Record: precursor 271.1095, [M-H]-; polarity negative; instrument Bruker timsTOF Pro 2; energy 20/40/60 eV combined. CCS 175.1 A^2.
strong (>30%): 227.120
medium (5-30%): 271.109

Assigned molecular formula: C15H16N2O3. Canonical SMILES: O=C(O)c1coc(CN2CCCC2c2ccccc2)n1. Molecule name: 2-[(2-phenylpyrrolidin-1-yl)methyl]-1,3-oxazole-4-carboxylic acid.
